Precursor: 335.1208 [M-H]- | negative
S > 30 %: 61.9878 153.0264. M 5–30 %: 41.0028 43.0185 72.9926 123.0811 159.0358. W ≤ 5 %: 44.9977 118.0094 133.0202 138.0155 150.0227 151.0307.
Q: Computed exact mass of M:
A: 336.1285
Q: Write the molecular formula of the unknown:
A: C17H18F2N2O3
Q: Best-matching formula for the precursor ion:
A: C17H17F2N2O3-
Q: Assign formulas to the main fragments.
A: 159.0358 C9H4FN2-; 153.0264 C7H3F2N2-; 138.0155 C7H2F2N-; 133.0202 C7H2FN2-; 123.0811 C8H11O-; 72.9926 C2HO3-; 43.0185 C2H3O-; 41.0028 C2HO-
Q: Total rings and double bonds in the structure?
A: 9
Q: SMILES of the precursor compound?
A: N#Cc1cc(F)c(N2CCC(C3CCC(C(=O)O)O3)CC2)c(F)c1
Q: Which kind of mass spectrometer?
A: Orbitrap ID-X
Q: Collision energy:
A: 60% (normalized)
